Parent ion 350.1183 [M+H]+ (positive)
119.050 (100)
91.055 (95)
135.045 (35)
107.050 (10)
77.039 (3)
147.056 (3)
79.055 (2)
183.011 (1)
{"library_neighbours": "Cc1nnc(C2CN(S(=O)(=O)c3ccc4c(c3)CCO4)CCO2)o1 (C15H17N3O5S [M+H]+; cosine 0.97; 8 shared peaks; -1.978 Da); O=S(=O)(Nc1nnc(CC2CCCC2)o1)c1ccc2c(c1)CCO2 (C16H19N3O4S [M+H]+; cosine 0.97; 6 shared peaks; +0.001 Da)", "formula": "C16H19N3O4S", "smiles": "C1Cc2cc(S(=O)(=O)Nc3nnc(C4CCCCC4)o3)ccc2O1", "instrument": "Bruker timsTOF Pro 2", "collision_energy": "60 eV", "ccs": "185.2"}
